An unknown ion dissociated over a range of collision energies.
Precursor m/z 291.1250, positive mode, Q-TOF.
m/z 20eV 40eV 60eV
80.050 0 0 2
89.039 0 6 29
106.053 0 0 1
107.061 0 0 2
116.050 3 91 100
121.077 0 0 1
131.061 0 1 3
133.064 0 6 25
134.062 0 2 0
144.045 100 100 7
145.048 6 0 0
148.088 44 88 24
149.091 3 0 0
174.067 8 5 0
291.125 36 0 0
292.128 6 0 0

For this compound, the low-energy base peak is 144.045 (C9H6NO+) and the high-energy base peak is 116.050 (C8H6N+).
- Ionization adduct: [M+H]+
- Fragment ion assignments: 148.088 C8H10N3+; 144.045 C9H6NO+; 116.050 C8H6N+
- Neutral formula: C17H14N4O
- Tentative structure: Cn1c(NC(=O)c2cccc3cc[nH]c23)nc2ccccc21
